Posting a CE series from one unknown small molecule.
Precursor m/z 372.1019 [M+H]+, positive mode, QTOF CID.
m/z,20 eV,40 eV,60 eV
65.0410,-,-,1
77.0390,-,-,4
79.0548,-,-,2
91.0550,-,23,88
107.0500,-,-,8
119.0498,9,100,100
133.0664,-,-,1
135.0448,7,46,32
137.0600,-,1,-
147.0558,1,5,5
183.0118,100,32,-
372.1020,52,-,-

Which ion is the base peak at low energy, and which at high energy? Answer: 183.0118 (C8H7O3S+) and 119.0498 (C8H7O+), respectively.
Fragmentation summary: 183.0118 C8H7O3S+; 119.0498 C8H7O+; 91.0550 C7H7+. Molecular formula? C18H17N3O4S. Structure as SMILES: Cc1ccc(-c2nnc(NS(=O)(=O)c3ccc4c(c3)CCO4)o2)c(C)c1.
